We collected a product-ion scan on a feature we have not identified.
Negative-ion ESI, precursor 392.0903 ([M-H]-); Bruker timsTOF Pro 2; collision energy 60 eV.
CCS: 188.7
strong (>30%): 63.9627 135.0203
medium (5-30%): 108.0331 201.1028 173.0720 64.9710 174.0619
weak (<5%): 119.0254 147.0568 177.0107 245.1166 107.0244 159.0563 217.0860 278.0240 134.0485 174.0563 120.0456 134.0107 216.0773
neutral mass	393.0970
precursor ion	C15H17F3N3O4S-
fragments	135.0203 C6H3N2O2-; 108.0331 C5H4N2O-; 63.9627 O2S-
formula	C15H18F3N3O4S
rdbe	7
groups	sulfone; urea; pyridine; trifluoromethyl
smiles	O=C(Nc1ccc(OCC(F)(F)F)nc1)N1CCC2CCC(C1)S2(=O)=O
